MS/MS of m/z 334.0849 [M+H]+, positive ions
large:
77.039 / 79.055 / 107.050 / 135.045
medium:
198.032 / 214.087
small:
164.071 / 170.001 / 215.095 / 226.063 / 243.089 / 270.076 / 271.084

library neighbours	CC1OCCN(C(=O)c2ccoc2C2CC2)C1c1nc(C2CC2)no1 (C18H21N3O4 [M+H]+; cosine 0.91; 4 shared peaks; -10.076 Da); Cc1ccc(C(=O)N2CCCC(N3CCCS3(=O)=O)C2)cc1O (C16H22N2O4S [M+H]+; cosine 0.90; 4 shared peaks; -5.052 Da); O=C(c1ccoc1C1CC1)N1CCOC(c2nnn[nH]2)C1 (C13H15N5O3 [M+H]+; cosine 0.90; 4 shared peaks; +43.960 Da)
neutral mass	333.0768
candidate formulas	C18H11F4NO (-0.2 ppm), C17H16ClNO4 (+2.5 ppm), C12H17Cl2N5O2 (+5.1 ppm), C18H14F3NS (-6.8 ppm), C10H13ClFN7O3 (+7.1 ppm); 79 CHNOPSFCl formulas within 10 ppm
formula	C17H16ClNO4
smiles	O=C(Nc1cc2c(cc1Cl)OCCCO2)c1ccoc1C1CC1
name	N-(8-chloro-3,4-dihydro-2H-1,5-benzodioxepin-7-yl)-2-cyclopropylfuran-3-carboxamide
instrument	Bruker timsTOF Pro 2
collision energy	40 eV
ccs	177.6
